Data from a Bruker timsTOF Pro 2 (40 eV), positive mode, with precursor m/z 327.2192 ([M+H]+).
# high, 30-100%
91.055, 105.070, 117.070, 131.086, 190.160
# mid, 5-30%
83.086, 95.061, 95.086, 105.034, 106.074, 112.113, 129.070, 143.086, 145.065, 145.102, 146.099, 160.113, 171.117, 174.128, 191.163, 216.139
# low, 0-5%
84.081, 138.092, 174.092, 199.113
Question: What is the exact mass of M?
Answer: 326.2107
Question: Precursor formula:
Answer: C19H27N4O+
Question: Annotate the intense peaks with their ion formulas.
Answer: 190.160 C13H20N+; 105.070 C8H9+; 91.055 C7H7+
Question: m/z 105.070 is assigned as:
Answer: C8H9+
Question: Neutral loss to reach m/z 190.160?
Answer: C6H7N3O
Question: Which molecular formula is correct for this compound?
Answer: C19H26N4O
Question: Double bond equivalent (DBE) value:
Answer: 9
Question: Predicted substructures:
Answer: urea, benzene ring, pyrazole
Question: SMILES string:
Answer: C1CCN(C(=O)NCCc2cn[nH]c2)CCC1(C)c1ccccc1
Question: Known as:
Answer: 4-methyl-4-phenyl-N-[2-(1H-pyrazol-4-yl)ethyl]azepane-1-carboxamide
